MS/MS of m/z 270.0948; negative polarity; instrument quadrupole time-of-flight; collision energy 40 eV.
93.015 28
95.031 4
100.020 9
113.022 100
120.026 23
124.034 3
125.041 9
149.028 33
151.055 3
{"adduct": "[M-H]-", "neutral_mass": "271.1020", "formula": "C13H15F2NO3", "smiles": "CCC(=O)N(CCC(=O)O)Cc1cccc(F)c1F"}
